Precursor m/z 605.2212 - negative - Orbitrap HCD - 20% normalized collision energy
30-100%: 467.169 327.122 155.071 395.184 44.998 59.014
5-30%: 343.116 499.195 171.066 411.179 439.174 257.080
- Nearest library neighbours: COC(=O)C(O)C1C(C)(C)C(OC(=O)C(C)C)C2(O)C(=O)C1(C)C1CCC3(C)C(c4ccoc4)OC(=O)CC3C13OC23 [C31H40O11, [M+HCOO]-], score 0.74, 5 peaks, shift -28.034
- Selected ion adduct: [M+HCOO]-
- Formulas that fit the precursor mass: C19H39ClFN8O4PS (+0.9 ppm), C26H42ClN2O5PS (-1.9 ppm), C29H35F2N2O5P (-3.9 ppm), C29H36O11 (-4.9 ppm); 264 CHNOPSFCl formulas within 5 ppm
- What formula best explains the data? C29H36O11
- Key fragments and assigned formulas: 499.195 C27H31O9-; 467.169 C26H27O8-; 395.184 C24H27O5-; 343.116 C19H19O6-; 327.122 C19H19O5-; 171.066 C8H11O4-; 59.014 C2H3O2-; 44.998 CHO2-
- What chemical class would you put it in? Prenol lipids / Triterpenoids
- Can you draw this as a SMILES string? COC(=O)C(O)C1C(C)(C)C(OC(C)=O)C2(O)C(=O)C1(C)C1CCC3(C)C(c4ccoc4)OC(=O)CC3C13OC23
